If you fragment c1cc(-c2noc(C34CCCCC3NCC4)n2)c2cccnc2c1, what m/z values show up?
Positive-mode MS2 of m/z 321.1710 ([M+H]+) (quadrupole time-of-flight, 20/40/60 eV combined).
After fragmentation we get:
67.054 <0.03> (C5H7+), 79.055 <0.03> (C6H7+)
81.070 <0.03> (C6H9+), 82.065 <0.05> (C5H8N+)
95.086 <0.11> (C7H11+), 96.082 <0.02> (C6H10N+)
122.097 <0.05> (C8H12N+), 124.113 <1.00> (C8H14N+)
152.108 <0.03>, 155.061 <0.09>
170.072 <0.10> (C10H8N3+), 171.056 <0.05>
198.066 <0.04> (C11H8N3O+), 321.172 <0.45> (C19H21N4O+)
CCS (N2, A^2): 183.9
